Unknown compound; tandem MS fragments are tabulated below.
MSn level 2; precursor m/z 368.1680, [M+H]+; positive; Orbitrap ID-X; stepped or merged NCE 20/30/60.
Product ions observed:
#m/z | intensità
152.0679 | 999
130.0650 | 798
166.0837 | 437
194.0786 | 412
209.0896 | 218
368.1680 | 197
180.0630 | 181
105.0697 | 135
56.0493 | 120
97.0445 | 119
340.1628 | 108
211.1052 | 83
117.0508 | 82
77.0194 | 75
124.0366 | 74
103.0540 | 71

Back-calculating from [M+H]+, 368.1680 - 1.0073 yields a neutral mass of 367.1607 Da.
The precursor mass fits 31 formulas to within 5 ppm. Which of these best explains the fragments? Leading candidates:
C14H21N7O5 +0.8 ppm, 83%
C17H20F3N5O -3.5 ppm, 100%
C15H22FN7OS +4.5 ppm, 86%
In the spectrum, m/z 117.0508 is attributed to C6H7F2+ from C17H20F3N5O, which C15H22FN7OS cannot reproduce.
C17H20F3N5O is favoured by the fragmentation data (-3.5 ppm; RDBE 9).
Product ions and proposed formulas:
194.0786 C8H11F3NO+, loss of C9H10N4
180.0630 C7H9F3NO+, loss of C10H12N4
166.0837 C7H11F3N+, loss of C10H10N4O
152.0679 C6H9F3N+, loss of C11H12N4O
117.0508 C6H7F2+, loss of C11H14FN5O
105.0697 C8H9+, loss of C9H12F3N5O
97.0445 C6H6F+, loss of C11H15F2N5O
77.0194 C3H3F2+, loss of C14H18FN5O
56.0493 C3H6N+, loss of C14H15F3N4O
With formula C17H20F3N5O, the structure that explains the spectrum is C(c1ccc(C)cc1)c1nnn(CC(=O)N2CCCC(C(F)(F)F)C2)n1.
